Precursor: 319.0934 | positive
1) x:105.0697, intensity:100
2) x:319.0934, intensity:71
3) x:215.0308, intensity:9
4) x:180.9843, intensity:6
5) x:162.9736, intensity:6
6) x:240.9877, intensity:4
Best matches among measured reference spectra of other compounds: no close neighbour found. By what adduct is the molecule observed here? [M+H]+. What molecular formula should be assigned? C16H18N2OS2. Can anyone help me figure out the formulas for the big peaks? 215.0308 C8H11N2OS2+; 105.0697 C8H9+. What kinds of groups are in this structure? thioether; benzene ring; pyrimidine. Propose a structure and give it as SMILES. CSc1nc2c(c(=O)n1CCc1ccccc1)SC(C)C2. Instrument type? Orbitrap ID-X. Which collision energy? 20% (normalized).
